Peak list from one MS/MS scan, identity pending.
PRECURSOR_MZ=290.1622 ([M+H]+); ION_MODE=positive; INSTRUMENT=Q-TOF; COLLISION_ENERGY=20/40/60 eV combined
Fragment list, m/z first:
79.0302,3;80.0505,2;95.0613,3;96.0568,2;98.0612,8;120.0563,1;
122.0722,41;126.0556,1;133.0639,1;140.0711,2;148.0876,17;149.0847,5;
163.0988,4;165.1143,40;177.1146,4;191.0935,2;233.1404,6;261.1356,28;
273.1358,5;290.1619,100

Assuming [M+H]+, what neutral mass results? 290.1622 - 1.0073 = 289.1549 Da.
Accurate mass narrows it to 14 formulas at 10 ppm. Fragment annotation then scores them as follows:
C11H20FN5O3 -0.3 ppm, 84%
C12H24N3O3P -2.1 ppm, 89%
C14H19N5O2 +3.6 ppm, 100%
C9H20ClN9 +6.6 ppm, 80%
C13H23NO6 +8.3 ppm, 83%
Preferred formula C14H19N5O2 -- +3.6 ppm, RDBE 8, strongest fragment support.
Main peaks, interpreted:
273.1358 C14H17N4O2+, loss of ammonia (H3N)
261.1356 C13H17N4O2+, loss of CH3N
233.1404 C12H17N4O+, loss of C2H3NO
177.1146 C9H13N4+, loss of C5H7NO2
165.1143 C8H13N4+, loss of C6H7NO2
149.0847 C7H9N4+, loss of C7H11NO2
148.0876 C8H10N3+, loss of C6H10N2O2
122.0722 C6H8N3+, loss of C8H12N2O2
98.0612 C5H8NO+, loss of C9H12N4O
In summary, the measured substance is O=C1CCC(C(=O)N2CCN(c3ncccn3)CC2)CN1, of composition C14H19N5O2.
